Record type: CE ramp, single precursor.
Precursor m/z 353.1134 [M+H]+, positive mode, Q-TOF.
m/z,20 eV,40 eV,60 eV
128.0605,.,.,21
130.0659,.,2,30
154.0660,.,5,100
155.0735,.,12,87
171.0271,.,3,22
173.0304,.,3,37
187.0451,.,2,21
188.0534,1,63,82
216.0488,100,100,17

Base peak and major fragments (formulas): 188.0534 C11H10NS+; 187.0451 C11H9NS+; 130.0659 C6H9FNO+
Deduce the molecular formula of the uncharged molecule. C17H18F2N2O2S
What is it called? 6,6-difluoro-4-[2-(1H-pyrrol-1-yl)-4H,5H,6H-cyclopenta[b]thiophene-3-carbonyl]-1,4-oxazepane
What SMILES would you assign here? O=C(c1c(-n2cccc2)sc2c1CCC2)N1CCOCC(F)(F)C1
